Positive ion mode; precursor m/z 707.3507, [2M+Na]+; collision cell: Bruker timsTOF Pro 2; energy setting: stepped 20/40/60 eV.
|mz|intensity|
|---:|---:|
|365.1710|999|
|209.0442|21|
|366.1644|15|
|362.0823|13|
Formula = C17H22N6O2
Smiles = CNC(=O)C1CCC(NC(=O)Nc2ccc(-n3cccn3)nc2)CC1
Name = N-methyl-4-({[6-(1H-pyrazol-1-yl)pyridin-3-yl]carbamoyl}amino)cyclohexane-1-carboxamide
